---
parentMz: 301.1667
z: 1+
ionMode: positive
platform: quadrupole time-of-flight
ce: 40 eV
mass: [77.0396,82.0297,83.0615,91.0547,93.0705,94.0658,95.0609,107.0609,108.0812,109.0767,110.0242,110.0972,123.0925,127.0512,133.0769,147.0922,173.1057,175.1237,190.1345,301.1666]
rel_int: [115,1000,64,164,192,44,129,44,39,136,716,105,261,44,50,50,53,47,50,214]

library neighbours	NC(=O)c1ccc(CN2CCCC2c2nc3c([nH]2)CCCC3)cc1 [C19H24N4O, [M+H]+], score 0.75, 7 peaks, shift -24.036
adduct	[M+H]+
neutral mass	300.1586
candidate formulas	C11H23F3N4S (-0.4 ppm), C16H20N4O2 (+2.7 ppm), C16H28OS2 (+4.2 ppm); 25 CHNOPSFCl formulas within 10 ppm
formula	C16H20N4O2
fragments	123.0925 C7H11N2+, 110.0242 C5H4NO2+, 82.0297 C4H4NO+
groups	amide; piperidine; pyrrolidine; pyrazole
smiles	Cc1cc(C(=O)N2C3CCC2CC(c2ccnn2C)C3)on1
